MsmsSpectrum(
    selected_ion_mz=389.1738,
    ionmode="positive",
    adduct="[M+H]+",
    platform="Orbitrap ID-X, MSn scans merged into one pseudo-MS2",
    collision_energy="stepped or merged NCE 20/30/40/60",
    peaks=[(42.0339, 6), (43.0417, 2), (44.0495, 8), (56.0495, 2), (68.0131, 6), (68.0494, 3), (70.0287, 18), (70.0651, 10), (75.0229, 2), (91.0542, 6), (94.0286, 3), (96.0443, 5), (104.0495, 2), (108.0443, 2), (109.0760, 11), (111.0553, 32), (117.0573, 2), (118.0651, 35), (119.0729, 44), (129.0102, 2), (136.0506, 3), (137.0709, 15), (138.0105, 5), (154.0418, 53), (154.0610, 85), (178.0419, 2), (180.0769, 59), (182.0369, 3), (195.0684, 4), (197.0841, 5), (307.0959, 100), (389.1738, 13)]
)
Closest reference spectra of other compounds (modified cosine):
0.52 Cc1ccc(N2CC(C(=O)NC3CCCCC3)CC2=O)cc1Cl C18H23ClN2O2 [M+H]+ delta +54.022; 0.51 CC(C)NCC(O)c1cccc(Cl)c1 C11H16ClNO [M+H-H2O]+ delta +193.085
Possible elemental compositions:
C20H25ClN4O2 (-0.2 ppm), C21H20N6O2 (+4.5 ppm), C13H21F5N6O2 (+4.9 ppm); 57 CHNOPSFCl formulas within 5 ppm
So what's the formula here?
C20H25ClN4O2
Fragment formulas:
307.0959 C14H16ClN4O2+, 180.0769 C8H10N3O2+, 154.0610 C6H8N3O2+
To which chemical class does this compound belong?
Organoheterocyclic compounds > Diazinanes > Piperazines
Groups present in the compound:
aniline nitrogen; benzene ring; piperazine; pyrimidine; aryl chloride
Structural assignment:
O=c1cc(N2CCN(c3cccc(Cl)c3)CC2)[nH]c(=O)n1C1CCCCC1
